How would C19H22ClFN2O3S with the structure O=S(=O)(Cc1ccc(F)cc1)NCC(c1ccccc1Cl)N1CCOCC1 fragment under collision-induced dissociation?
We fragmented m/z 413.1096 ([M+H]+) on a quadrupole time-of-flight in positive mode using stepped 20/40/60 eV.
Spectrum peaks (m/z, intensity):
- m/z: 83.029 h: 0.04
- m/z: 88.076 h: 0.09 label: C4H10NO+
- m/z: 109.045 h: 1.00 label: C7H6F+
- m/z: 262.080 h: 0.07
- m/z: 413.110 h: 0.33 label: C19H23ClFN2O3S+
CCS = 186.7
